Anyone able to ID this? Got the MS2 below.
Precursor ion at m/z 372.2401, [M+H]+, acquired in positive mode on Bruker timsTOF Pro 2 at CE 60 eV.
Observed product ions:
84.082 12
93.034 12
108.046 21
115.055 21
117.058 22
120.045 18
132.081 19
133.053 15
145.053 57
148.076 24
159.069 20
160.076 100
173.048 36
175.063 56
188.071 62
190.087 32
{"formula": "C20H29N5O2", "smiles": "CCc1c(C(=O)N2CCC(CNC)C2)nnn1-c1ccc(OC(C)C)cc1", "name": "[(1-{5-ethyl-1-[4-(propan-2-yloxy)phenyl]-1H-1,2,3-triazole-4-carbonyl}pyrrolidin-3-yl)methyl](methyl)amine"}
